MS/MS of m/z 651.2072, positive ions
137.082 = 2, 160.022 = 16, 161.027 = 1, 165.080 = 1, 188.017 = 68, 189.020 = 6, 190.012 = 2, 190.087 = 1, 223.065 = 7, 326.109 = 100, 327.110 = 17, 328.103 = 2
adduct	[2M+H]+
formula	C16H15N5OS
smiles	Cc1nnc2n1CCN(C(=O)c1cnc(-c3ccccc3)s1)C2
instrument	Bruker timsTOF Pro 2
collision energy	60 eV
ccs	235.6
